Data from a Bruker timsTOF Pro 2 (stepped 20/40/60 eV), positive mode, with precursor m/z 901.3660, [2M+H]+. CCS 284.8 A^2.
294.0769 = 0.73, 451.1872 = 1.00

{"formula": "C25H26N2O6", "precursor_ion": "C50H53N4O12+", "rdbe": "14", "smiles": "CCOC(=O)C1CCCN(C(=O)c2cc(CN3C(=O)c4ccccc4C3=O)ccc2OC)C1"}
